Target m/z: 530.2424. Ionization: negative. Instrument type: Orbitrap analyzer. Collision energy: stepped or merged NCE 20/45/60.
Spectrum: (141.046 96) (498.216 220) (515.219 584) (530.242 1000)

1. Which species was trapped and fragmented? [M-H]-
2. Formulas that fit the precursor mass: C20H39ClF5N3O5 (-0.3 ppm), C24H34ClF4N7 (-0.7 ppm), C22H47ClN3O3PS2 (+2.2 ppm), C29H34ClN7O (-3.1 ppm); 128 CHNOPSFCl formulas within 5 ppm
3. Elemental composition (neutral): C29H34ClN7O
4. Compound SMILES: COc1cc(N2CCC(N3CCN(C)CC3)CC2)ccc1Nc1ncc(Cl)c(-c2c[nH]c3ccccc23)n1
5. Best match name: HG-14-10-04
